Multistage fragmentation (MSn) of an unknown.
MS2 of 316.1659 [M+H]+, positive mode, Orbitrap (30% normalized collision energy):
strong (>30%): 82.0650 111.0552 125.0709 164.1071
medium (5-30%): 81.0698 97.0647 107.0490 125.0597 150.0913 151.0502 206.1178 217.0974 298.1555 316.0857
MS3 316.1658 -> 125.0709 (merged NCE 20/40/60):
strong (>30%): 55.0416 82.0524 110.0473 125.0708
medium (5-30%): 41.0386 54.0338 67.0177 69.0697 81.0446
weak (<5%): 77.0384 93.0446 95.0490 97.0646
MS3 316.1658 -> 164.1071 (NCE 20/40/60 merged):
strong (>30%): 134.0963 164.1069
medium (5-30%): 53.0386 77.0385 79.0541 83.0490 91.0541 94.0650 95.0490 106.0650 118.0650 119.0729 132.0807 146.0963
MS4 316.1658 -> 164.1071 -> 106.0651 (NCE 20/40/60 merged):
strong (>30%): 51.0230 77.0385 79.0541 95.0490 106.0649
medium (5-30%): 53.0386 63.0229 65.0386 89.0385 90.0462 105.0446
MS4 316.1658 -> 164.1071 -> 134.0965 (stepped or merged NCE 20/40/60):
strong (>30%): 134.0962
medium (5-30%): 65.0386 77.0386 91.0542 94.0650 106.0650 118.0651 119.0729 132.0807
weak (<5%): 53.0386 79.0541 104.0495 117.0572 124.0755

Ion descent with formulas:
C17H22N3O3+ -(C11H13NO2)-> C6H9N2O+
C17H22N3O3+ -(C7H8N2O2)-> C10H14NO+ -(C3H6O)-> C7H8N+
C17H22N3O3+ -(C7H8N2O2)-> C10H14NO+ -(CH2O)-> C9H12N+
Question: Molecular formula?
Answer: C17H21N3O3
Question: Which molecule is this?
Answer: EiM08-38832
Question: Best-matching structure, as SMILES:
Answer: COc1ncccc1NC(=O)CC1(n2cccc2)CCOCC1
